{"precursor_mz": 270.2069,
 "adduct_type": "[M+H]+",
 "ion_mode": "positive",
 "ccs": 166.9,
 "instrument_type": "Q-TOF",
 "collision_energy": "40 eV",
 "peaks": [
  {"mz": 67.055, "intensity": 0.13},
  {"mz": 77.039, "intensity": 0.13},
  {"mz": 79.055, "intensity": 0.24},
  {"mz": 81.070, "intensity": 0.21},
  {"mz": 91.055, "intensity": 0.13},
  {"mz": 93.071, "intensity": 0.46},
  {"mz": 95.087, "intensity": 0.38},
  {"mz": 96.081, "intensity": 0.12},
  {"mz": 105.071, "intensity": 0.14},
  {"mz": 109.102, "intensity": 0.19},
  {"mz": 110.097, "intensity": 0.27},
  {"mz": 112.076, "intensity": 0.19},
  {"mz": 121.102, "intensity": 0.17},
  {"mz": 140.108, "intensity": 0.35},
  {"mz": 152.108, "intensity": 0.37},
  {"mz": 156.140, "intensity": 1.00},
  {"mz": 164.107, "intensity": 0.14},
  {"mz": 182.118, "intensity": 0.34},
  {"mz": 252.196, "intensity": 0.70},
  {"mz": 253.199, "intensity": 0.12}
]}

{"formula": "C15H27NO3", "rdbe": "3", "groups": "amide; alcohol; piperidine", "smiles": "CC(C)C(O)CC(=O)N1CCC2(CCOCC2)CC1"}
